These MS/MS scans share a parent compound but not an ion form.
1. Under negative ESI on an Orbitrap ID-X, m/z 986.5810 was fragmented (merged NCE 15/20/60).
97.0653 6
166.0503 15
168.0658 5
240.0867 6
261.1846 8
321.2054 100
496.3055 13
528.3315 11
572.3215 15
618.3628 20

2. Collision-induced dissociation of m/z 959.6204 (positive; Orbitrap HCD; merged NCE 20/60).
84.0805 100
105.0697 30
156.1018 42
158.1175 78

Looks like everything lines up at 941.5828 from 986.5810 as [M+HCOO]-; 941.5866 from 959.6204 as [M+NH4]+ neutral.
Question: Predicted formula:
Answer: C53H83NO13
Question: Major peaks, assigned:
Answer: from the [M+HCOO]- precursor, 618.3628 C34H52NO9-, 572.3215 C32H46NO8-, 528.3315 C31H46NO6-, 321.2054 C19H29O4-, 97.0653 C6H9O-
Question: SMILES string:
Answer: CCOC(=O)C1CCCCN1C(=O)C(=O)C1(O)OC(CC(OC)C(C)=CC=CC=CC(C)CC(C)C(=O)C(OC)C(O)C(C)=CC(C)C(=O)C=CC(C)CC2CCC(O)C(OC)C2)CCC1C
Question: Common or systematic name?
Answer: Seco Rapamycin ethyl ester
